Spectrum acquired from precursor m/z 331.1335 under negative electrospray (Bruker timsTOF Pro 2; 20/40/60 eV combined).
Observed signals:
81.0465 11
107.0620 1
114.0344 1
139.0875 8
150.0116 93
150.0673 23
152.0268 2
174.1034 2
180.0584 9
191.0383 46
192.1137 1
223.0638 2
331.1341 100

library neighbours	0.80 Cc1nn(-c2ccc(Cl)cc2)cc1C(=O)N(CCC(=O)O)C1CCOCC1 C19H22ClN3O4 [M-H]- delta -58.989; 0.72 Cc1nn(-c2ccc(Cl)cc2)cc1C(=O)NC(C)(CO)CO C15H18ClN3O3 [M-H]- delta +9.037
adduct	[M-H]-
candidate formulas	C17H21ClN4O (+1.2 ppm), C15H26ClN2O2P (-3.8 ppm), C19H21FO4 (-4.9 ppm), C14H25ClN4OS (-9.0 ppm); 60 CHNOPSFCl formulas within 10 ppm
formula	C17H21ClN4O
precursor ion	C17H20ClN4O-
name	4-(4-chlorophenyl)-2,2-dimethyl-1-(3-methyl-1H-pyrazole-5-carbonyl)piperazine
smiles	Cc1cc(C(=O)N2CCN(c3ccc(Cl)cc3)CC2(C)C)[nH]n1
